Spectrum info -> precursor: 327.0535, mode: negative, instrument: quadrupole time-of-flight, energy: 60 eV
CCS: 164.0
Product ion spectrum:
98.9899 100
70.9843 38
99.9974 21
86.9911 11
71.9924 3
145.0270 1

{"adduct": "[M-H]-", "formula": "C13H11F3N4OS", "groups": "lactam; thioether; benzene ring; trifluoromethyl", "smiles": "c1cccc(C(F)(F)F)c1N1CCC(Sc2cnn[nH]2)C1=O"}
